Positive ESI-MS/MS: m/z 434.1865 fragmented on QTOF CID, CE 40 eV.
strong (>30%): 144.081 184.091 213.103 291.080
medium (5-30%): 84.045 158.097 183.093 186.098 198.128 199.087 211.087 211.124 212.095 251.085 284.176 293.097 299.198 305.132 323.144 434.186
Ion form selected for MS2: [M+H]+. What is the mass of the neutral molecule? 433.1784. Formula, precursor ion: C20H28N5O4S+. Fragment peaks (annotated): 211.087 C13H11N2O+; 183.093 C12H11N2+; 84.045 C4H6NO+. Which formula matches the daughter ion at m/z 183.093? C12H11N2+. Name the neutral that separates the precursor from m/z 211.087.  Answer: C7H17N3O3S. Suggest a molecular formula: C20H27N5O4S. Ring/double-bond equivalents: 10. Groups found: amide, sulfonamide, benzene ring, morpholine. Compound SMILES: O=S(C)(=O)N1CCc2c(cccc2-n2nnc(C(=O)N3CC(C)OC(C)C3)c2C)C1.
